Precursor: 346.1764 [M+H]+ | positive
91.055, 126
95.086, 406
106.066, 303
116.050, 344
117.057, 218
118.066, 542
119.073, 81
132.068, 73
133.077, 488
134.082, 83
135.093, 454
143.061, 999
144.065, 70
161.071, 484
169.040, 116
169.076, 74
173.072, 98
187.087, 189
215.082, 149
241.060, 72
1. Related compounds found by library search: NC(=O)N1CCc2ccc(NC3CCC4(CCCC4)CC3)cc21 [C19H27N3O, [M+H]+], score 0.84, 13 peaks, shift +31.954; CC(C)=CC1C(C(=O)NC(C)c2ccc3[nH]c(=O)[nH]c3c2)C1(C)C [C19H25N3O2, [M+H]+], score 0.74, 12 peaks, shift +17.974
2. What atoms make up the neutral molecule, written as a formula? C18H23N3O4
3. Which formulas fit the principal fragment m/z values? 161.071 C9H9N2O+, 143.061 C9H7N2+, 135.093 C8H11N2+, 133.077 C8H9N2+, 118.066 C8H8N+
4. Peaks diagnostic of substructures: 91.055 = benzyl/tropylium
5. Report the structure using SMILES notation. NC(=O)N1CCc2ccc(NC(=O)C3(C(=O)O)CCCCCC3)cc21
6. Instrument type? Bruker timsTOF Pro 2
7. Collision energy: 60 eV
8. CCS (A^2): 189.5
